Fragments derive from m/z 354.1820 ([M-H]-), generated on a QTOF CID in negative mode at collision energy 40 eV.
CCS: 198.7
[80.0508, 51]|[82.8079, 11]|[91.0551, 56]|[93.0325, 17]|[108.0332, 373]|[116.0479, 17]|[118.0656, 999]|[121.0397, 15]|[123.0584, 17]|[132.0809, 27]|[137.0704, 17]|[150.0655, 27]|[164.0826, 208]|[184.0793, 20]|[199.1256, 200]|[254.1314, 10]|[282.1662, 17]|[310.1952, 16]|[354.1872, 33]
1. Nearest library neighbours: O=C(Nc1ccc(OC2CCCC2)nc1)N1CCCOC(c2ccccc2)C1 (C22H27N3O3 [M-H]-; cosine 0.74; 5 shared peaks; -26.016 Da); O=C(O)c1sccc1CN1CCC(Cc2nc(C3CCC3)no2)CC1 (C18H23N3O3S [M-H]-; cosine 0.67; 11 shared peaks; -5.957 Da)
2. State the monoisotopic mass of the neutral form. 355.1896
3. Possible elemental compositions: C20H25N3O3 (-0.9 ppm), C15H25F4N3O2 (+2.8 ppm), C15H31F2N3S2 (-9.8 ppm); 44 CHNOPSFCl formulas within 10 ppm
4. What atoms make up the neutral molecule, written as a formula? C20H25N3O3
5. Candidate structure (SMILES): O=C(O)c1ccccc1CN1CCC(Cc2nc(C3CCC3)no2)CC1
